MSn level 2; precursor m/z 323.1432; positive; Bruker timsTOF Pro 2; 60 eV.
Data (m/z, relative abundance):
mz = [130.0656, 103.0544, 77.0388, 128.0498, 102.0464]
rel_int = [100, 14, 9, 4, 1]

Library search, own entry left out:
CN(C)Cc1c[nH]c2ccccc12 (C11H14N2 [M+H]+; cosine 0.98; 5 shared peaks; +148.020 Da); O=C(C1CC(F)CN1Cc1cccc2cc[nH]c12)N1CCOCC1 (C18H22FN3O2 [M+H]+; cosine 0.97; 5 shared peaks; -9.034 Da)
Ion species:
[M+H]+
Which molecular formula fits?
C16H22N2O3S
2D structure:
CCS(=O)(=O)CC(C)NC(=O)CCn1ccc2ccccc21
Compound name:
N-[1-(ethanesulfonyl)propan-2-yl]-3-(1H-indol-1-yl)propanamide
